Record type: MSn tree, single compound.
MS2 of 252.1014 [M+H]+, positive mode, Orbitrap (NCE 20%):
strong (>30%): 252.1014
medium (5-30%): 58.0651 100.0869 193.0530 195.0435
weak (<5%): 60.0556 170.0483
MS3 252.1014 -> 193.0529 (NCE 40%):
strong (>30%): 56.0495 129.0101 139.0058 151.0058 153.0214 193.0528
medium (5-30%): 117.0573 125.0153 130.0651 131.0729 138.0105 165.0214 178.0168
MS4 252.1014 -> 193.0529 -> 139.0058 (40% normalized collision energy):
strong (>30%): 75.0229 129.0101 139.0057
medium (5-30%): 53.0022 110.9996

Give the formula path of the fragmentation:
C11H15ClN5+ -(CH5N3)-> C10H10ClN2+ -(C4H6)-> C6H4ClN2+
Question: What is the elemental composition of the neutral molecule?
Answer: C11H14ClN5
Question: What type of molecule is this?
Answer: Aminotriazines
Question: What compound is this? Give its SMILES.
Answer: CC1(C)N=C(N)N=C(N)N1c1ccc(Cl)cc1
Question: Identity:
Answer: Cycloguanil
